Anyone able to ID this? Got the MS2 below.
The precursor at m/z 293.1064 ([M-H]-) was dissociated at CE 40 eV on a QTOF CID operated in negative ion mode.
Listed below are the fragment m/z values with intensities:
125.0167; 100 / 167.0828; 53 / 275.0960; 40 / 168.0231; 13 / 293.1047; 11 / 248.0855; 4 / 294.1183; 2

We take [M-H]-, so the intact neutral weighs 293.1064 + 1.0073 = 294.1137 Da.
Elemental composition C15H19ClN2O2 (+0.6 ppm, RDBE 7), picked from 32 formulas within 10 ppm.
Reading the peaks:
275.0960 C15H16ClN2O-, loss of water (H2O)
248.0855 C14H15ClNO-, loss of formamide (or NH3 + CO) (CH3NO)
168.0231 C8H7ClNO-, loss of C7H11NO
167.0828 C8H11N2O2-, loss of C7H7Cl
125.0167 C7H6Cl-, loss of C8H12N2O2
Fragment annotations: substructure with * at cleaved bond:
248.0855 *C1(NC(=O)c2ccc(Cl)cc2C)CCCCC1
168.0231 *NC(=O)c1ccc(Cl)cc1C
167.0828 *C(=O)NC1(C(N)=O)CCCCC1
125.0167 *c1ccc(Cl)cc1C
Spectrum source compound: Cc1cc(Cl)ccc1C(=O)NC1(C(N)=O)CCCCC1, C15H19ClN2O2.
